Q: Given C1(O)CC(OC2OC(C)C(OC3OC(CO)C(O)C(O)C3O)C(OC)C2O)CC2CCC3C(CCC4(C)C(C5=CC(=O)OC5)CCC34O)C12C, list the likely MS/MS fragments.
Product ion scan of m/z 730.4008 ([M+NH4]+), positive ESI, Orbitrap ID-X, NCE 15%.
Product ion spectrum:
373.238  1000
355.227  465
391.249  340
161.081  153
143.070  105
87.044  36
129.054  36
273.097  35
